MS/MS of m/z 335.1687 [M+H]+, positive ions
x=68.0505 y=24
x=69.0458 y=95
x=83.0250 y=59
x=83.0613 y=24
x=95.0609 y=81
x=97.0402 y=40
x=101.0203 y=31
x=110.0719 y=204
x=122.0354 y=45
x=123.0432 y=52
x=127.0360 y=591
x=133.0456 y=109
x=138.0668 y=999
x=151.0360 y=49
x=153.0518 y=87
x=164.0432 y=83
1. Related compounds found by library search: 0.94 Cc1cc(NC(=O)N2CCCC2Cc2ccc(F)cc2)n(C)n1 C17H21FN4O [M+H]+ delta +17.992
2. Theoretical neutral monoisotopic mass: 334.1605
3. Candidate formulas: C15H25F2N2O2P (-2.2 ppm), C17H20F2N4O (+2.7 ppm), C8H24ClFN8O3 (-8.9 ppm), C11H25ClF2N4O3 (+9.3 ppm); 37 CHNOPSFCl formulas within 10 ppm
4. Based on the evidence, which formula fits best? C17H20F2N4O
5. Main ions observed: 164.0432 C10H6F2+; 153.0518 C9H7F2+; 138.0668 C6H8N3O+; 127.0360 C7H5F2+; 69.0458 C3H5N2+
6. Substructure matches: urea; benzene ring; piperidine; pyrazole; aryl fluoride
7. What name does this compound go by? 3-(3,4-difluorophenyl)-N-(1,4-dimethyl-1H-pyrazol-3-yl)piperidine-1-carboxamide
8. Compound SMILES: Cc1cn(C)nc1NC(=O)N1CCCC(c2ccc(F)c(F)c2)C1
9. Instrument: Bruker timsTOF Pro 2
10. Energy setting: 60 eV
11. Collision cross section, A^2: 179.4
